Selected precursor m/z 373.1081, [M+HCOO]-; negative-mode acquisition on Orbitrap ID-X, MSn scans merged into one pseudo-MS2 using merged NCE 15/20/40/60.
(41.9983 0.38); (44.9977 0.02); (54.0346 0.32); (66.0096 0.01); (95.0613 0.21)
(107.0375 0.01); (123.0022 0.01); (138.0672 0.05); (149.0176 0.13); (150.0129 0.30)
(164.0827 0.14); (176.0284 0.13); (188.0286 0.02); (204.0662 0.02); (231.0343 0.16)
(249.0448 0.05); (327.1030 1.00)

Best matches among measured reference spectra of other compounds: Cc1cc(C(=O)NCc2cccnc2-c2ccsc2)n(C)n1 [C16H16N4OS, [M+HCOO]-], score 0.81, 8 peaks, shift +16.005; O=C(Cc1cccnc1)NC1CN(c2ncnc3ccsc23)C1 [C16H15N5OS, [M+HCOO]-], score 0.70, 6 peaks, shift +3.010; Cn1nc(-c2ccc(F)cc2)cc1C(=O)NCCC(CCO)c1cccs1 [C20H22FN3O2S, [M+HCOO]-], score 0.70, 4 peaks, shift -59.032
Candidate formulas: C14H26ClFOS2 (+0.4 ppm), C15H16N6OS (-2.2 ppm), C15H22ClN2O2P (-2.6 ppm), C13H22ClFO6 (+3.1 ppm); 35 CHNOPSFCl formulas within 5 ppm
Formula: C15H16N6OS
Tentative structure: Cc1cc(C(=O)NC2CN(c3ncnc4ccsc34)C2)n(C)n1
